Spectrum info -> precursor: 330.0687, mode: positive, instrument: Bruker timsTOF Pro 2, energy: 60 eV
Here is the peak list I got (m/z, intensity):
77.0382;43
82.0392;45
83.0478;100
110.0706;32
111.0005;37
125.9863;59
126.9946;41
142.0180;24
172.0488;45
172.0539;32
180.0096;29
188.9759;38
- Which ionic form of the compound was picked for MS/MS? [M+H]+
- Best-fit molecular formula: C13H16ClN3O3S
- Proposed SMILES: COc1ccc(S(=O)(=O)Nc2ccn(C(C)C)n2)cc1Cl
